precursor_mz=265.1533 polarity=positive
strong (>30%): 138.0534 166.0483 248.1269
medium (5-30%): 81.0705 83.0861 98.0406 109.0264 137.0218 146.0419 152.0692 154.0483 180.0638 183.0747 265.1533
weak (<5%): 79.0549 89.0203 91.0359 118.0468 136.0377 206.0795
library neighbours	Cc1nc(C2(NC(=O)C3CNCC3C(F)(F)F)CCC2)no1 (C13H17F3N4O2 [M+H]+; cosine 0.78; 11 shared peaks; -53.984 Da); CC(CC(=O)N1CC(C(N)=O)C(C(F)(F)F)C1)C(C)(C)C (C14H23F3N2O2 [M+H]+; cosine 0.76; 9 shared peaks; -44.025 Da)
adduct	[M+H]+
formula	C12H19F3N2O
precursor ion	C12H20F3N2O+
smiles	NC(=O)C1CN(CC2CCCC2)CC1C(F)(F)F
instrument	Bruker timsTOF Pro 2
collision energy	40 eV
ccs	155.1
